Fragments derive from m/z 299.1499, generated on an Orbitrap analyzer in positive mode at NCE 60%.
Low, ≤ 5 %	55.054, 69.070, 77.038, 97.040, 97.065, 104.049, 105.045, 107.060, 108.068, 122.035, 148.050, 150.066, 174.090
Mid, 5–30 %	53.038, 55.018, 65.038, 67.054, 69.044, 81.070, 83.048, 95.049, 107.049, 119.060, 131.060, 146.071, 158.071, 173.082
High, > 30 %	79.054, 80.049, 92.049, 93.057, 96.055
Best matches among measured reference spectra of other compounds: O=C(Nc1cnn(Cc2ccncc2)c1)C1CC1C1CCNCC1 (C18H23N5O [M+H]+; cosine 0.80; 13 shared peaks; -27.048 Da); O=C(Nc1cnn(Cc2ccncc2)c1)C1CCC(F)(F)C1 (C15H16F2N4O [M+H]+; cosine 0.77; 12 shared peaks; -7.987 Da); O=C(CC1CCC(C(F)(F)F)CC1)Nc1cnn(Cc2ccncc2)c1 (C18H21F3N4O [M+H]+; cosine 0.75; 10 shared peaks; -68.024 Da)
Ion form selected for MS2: [M+H]+
Formula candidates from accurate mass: C16H18N4O2 (-1.2 ppm), C9H15FN10O (+4.0 ppm), C10H24Cl2N6 (-4.4 ppm); 15 CHNOPSFCl formulas within 5 ppm
Based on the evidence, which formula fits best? C16H18N4O2
Annotate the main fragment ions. 93.057 C6H7N+, 92.049 C6H6N+, 80.049 C5H6N+
Give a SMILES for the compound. C(c1ccncc1)n1cc(NC(=O)C2CC23CCOC3)cn1
